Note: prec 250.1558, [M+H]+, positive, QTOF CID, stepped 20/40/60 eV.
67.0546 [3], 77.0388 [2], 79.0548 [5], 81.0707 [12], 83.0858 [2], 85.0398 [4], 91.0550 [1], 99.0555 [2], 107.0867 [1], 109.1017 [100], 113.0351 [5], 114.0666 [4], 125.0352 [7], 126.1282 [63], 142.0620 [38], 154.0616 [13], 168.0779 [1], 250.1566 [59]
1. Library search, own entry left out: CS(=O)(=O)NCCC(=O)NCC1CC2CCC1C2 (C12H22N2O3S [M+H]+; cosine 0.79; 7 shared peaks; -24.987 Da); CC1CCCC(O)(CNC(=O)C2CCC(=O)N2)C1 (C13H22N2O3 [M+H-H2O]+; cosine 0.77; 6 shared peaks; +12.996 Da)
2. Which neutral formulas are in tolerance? C10H20FN3O3 (-1.4 ppm), C13H19N3O2 (+3.2 ppm), C11H24NO3P (-3.4 ppm), C12H24ClNO2 (-4.1 ppm), C8H20ClN7 (+6.6 ppm)
3. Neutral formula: C13H19N3O2
4. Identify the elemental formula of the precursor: C13H20N3O2+
5. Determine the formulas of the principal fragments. 154.0616 C6H8N3O2+; 142.0620 C5H8N3O2+; 126.1282 C8H16N+; 109.1017 C8H13+; 81.0707 C6H9+
6. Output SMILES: Cc1nocc1NC(=O)NC1CC12CCCCC2
